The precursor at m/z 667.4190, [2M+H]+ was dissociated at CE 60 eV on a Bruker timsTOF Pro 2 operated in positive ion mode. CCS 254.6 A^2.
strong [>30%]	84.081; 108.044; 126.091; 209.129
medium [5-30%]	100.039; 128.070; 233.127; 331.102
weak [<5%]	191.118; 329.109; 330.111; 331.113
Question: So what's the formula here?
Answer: C18H27N3O3
Question: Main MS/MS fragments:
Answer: 233.127 C13H17N2O2+; 209.129 C11H17N2O2+; 191.118 C11H15N2O+; 128.070 C6H10NO2+; 126.091 C7H12NO+; 108.044 C6H6NO+; 100.039 C4H6NO2+; 84.081 C5H10N+
Question: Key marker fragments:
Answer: 84.081 = tetrahydropyridinium (piperidine type)
Question: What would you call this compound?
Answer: 1-(2-{5-[(3R)-3-methoxypyrrolidine-1-carbonyl]-1-methyl-1H-pyrrol-2-yl}piperidin-1-yl)ethan-1-one
Question: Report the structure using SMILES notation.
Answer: COC1CCN(C(=O)c2ccc(C3CCCCN3C(C)=O)n2C)C1
